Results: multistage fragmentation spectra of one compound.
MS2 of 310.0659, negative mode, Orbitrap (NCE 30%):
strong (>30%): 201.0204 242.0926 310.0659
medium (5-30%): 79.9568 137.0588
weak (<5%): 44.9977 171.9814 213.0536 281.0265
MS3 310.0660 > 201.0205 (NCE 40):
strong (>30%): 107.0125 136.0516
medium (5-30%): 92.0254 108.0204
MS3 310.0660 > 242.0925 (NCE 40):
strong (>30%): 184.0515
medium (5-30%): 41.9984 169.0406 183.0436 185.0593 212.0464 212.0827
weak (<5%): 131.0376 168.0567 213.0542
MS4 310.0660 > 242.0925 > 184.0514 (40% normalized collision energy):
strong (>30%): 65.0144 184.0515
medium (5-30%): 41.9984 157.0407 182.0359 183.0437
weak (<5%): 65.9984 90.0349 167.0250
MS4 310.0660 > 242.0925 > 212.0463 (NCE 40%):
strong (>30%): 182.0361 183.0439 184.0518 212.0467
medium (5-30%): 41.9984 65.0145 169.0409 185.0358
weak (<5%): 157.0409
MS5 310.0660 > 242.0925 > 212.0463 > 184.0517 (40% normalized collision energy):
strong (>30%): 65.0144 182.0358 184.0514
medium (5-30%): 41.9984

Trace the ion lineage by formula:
C13H13FN3O3S- -(C7H6F)-> C6H7N3O3S-
Adduct	[M-H]-
Formula	C13H14FN3O3S
Smiles	c1ccc(F)c(CS(=O)(=O)Nc2cnc(OCC)nc2)c1
